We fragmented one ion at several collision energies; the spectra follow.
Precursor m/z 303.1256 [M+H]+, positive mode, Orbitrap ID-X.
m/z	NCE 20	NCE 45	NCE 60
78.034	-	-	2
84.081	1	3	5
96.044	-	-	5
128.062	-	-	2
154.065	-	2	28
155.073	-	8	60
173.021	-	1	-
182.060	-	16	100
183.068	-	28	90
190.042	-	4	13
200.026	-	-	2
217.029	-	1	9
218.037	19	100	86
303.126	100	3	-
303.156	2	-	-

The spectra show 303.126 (C17H20ClN2O+) as the strongest signal at low energy, with 182.060 (C12H8NO+) taking its place at high energy.
formula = C17H19ClN2O
smiles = Clc1ccccc1Oc1ncccc1CN1CCCCC1
